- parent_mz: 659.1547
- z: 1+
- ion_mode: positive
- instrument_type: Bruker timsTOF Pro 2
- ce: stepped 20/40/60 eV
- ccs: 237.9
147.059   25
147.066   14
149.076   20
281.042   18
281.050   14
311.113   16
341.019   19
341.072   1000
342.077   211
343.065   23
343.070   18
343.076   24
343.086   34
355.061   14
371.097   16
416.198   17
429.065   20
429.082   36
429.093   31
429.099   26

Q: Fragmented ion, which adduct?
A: [2M+Na]+
Q: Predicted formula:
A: C16H15FN2O2S
Q: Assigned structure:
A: NC(=O)c1csc(C(=O)NC(c2ccc(F)cc2)C2CC2)c1
